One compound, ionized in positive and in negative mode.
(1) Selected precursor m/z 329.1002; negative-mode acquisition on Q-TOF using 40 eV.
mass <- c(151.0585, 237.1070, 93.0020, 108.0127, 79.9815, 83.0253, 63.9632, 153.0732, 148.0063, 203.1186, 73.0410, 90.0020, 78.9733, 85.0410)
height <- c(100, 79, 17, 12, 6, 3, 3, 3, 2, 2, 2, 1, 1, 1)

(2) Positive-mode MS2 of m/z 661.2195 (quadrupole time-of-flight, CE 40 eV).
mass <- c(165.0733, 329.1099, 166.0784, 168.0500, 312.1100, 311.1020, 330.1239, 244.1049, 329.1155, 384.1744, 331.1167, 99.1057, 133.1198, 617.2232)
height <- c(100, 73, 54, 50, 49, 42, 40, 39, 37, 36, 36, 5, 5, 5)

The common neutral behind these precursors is 330.1075 from 329.1002 as [M-H]-; 330.1061 from 661.2195 as [2M+H]+.
formula	C14H22N2O3S2
fragments	from the [2M+H]+ precursor, 165.0733 C10H13S+
smiles	CCS(=O)(=O)NCC(=O)NCc1cc2c(s1)CCCCC2
